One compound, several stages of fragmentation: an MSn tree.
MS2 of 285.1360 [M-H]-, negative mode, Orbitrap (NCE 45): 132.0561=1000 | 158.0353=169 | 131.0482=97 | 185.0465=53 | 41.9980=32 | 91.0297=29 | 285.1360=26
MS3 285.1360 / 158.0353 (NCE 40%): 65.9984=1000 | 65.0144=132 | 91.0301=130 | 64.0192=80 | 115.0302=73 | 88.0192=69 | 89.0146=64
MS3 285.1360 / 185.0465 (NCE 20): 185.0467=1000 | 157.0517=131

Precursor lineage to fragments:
C15H17N4O2-, minus C7H13NO gives C8H4N3O-
C15H17N4O2-, minus C6H12O gives C9H5N4O-
Question: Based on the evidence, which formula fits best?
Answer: C15H18N4O2
Question: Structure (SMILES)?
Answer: c1cn2ncc(C(=O)NC34CC3COC4(C)C)c2cc1N
